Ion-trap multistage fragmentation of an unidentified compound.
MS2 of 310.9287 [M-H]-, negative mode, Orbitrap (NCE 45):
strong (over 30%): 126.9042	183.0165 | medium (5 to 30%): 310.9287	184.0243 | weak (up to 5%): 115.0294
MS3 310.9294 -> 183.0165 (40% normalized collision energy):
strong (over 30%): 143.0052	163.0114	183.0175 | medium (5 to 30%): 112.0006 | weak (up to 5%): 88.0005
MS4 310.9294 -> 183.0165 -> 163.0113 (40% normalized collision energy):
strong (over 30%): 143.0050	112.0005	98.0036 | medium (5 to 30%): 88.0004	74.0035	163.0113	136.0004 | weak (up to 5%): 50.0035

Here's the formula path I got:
C8H3F3IN2- -(HI)-> C8H2F3N2- -(FH)-> C8HF2N2-
Q: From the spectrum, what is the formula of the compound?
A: C8H4F3IN2
Q: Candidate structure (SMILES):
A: FC(F)(F)c1ccc2c(I)[nH]nc2c1
